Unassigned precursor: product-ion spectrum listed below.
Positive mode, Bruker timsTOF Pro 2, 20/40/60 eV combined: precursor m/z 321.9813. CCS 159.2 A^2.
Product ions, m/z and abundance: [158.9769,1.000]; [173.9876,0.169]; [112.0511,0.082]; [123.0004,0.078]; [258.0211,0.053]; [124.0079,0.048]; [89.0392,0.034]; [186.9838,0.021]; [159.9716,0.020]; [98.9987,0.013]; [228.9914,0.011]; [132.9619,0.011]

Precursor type [M+H]+; M(neutral) = 321.9813 - 1.0073 = 320.9740 Da.
65 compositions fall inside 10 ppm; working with C10H9Cl2N3O3S (-0.4 ppm; RDBE 7).
Breaking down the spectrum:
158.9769 C7H5Cl2+, loss of C3H5N3O3S
89.0392 C7H5+, loss of C3H5Cl2N3O3S
The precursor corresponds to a C10H9Cl2N3O3S species with structure Cc1nc(NS(=O)(=O)Cc2ccc(Cl)cc2Cl)no1.
Some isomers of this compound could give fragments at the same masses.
